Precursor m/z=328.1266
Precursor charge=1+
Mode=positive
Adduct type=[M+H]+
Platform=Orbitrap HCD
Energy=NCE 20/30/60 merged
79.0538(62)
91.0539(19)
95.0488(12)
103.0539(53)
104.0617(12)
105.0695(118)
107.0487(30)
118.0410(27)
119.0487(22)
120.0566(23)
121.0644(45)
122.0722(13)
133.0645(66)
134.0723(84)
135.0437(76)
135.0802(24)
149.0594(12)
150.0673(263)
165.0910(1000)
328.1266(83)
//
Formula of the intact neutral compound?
C15H16F3N3O2
Which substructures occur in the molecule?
methoxy, benzene ring, pyrimidine, trifluoromethyl
Please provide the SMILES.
C(CNc1nccc(C(F)(F)F)n1)c1ccc(OC)c(OC)c1
